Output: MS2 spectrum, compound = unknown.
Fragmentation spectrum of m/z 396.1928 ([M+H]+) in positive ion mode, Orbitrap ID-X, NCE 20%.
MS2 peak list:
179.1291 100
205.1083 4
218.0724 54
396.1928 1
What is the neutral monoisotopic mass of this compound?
395.1870
Precursor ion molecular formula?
C20H23FN7O+
Fragmentation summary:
218.0724 C11H9FN3O+, 205.1083 C10H13N4O+, 179.1291 C9H15N4+
Identify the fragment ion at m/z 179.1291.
C9H15N4+
Q: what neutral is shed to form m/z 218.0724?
C9H14N4
Empirical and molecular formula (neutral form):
C20H22FN7O
Rings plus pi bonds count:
13
Identify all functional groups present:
urea, benzene ring, piperidine, pyrazole, pyrimidine, aryl fluoride
Q: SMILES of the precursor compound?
c1cc(C2CCCN(C(=O)Nc3cc(C)n(-c4cccc(F)c4)n3)C2)nc(N)n1
